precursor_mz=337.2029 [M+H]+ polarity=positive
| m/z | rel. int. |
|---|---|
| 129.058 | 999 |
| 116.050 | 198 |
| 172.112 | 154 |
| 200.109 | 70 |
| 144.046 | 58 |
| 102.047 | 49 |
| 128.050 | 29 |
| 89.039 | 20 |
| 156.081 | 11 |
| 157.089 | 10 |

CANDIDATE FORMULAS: C12H26ClFN8 (+1.0 ppm), C20H24N4O (+1.8 ppm), C19H29ClN2O (-3.6 ppm), C14H26F2N4O3 (-5.0 ppm); 26 CHNOPSFCl formulas within 10 ppm
FORMULA: C20H24N4O
FRAGMENTS: 172.112 C12H14N+; 129.058 C9H7N+; 116.050 C8H6N+
SMILES: CC(C)Cn1ccc2c(C(=O)N3CCCC3c3ccn[nH]3)cccc21
INSTRUMENT: Bruker timsTOF Pro 2
COLLISION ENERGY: 60 eV
CCS: 184.6
